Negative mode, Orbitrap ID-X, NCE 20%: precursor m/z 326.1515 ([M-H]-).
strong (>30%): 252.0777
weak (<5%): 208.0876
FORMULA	C18H21N3O3
SMILES	CC(C)(C)OC(=O)Nc1ccccc1NC(=O)c1ccc(N)cc1
